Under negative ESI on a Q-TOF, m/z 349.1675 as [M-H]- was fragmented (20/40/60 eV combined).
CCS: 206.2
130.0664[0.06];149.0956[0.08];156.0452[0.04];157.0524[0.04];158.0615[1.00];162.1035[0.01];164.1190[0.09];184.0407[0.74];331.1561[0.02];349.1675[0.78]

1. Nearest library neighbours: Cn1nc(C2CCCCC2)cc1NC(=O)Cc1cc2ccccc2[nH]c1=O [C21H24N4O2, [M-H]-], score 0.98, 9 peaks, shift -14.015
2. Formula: C20H22N4O2
3. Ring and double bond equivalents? 12
4. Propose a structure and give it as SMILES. Cn1nc(C2CCCC2)cc1NC(=O)Cc1cc2ccccc2[nH]c1=O
